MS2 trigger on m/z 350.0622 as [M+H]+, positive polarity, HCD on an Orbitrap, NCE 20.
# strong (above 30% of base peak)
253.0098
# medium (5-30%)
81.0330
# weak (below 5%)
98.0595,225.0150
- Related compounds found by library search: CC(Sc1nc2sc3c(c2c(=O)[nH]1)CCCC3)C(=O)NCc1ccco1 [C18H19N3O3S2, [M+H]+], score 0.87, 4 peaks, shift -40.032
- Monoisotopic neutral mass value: 349.0555
- Chemical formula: C15H15N3O3S2
- Identify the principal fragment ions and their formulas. 253.0098 C10H9N2O2S2+, 98.0595 C5H8NO+, 81.0330 C5H5O+
- Proposed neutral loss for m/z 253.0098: C5H7NO
- Resolved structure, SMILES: Cc1sc2nc(SCC(=O)NCc3ccco3)[nH]c(=O)c2c1C
- What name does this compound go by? 2-[(5,6-dimethyl-4-oxo-3,4-dihydrothieno[2,3-d]pyrimidin-2-yl)sulfanyl]-N-(2-furylmethyl)acetamide
